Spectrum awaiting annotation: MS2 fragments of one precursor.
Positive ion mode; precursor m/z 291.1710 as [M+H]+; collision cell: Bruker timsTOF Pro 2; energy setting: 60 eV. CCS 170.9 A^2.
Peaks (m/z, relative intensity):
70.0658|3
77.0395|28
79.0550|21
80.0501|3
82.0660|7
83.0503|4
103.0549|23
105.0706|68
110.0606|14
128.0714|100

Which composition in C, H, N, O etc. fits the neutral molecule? C16H22N2O3
Output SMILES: CC(c1ccccc1)N(C)C(=O)CN1CCC(C(=O)O)C1
